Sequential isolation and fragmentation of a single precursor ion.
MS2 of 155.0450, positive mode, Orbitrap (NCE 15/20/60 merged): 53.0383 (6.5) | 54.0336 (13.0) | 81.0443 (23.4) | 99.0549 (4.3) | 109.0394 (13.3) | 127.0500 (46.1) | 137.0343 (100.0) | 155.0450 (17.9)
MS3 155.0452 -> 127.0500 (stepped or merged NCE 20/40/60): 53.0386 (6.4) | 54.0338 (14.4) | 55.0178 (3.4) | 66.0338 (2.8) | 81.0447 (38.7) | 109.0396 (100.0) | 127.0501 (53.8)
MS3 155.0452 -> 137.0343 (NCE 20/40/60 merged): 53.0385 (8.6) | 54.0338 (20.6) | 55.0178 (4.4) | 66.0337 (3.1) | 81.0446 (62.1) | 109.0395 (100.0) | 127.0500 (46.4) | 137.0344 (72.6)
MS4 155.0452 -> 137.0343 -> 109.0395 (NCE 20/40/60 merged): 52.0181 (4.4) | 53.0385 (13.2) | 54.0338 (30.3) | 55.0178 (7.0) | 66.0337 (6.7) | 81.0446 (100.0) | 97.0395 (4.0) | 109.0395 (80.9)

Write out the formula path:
C6H7N2O3+ -(CO)-> C5H7N2O2+
C6H7N2O3+ -(H2O)-> C6H5N2O2+ -(CO)-> C5H5N2O+
Adduct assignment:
[M+H]+
MolecularFormula:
C6H6N2O3
What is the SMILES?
[nH]1nccc(CC(=O)O)c1=O
